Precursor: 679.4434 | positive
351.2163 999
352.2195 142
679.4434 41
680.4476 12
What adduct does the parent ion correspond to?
[2M+Na]+
Neutral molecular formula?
C19H28N4O
Which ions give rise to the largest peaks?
351.2163 C19H28N4NaO+
Instrument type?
Bruker timsTOF Pro 2
CE:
20 eV
Collision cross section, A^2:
271.8
